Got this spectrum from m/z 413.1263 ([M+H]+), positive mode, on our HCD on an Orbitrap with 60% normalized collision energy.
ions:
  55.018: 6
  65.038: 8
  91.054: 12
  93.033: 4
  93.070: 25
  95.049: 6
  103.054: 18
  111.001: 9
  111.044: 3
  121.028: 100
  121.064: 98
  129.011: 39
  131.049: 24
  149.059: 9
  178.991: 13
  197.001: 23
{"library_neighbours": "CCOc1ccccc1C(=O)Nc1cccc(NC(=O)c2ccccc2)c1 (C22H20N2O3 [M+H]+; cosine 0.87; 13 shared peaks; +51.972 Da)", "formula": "C20H20N4O4S", "groups": "amide; benzene ring; piperazine; thiazole; pyrimidine", "smiles": "CCOc1ccccc1C(=O)N1CCN(C(=O)c2cnc3sccn3c2=O)CC1"}
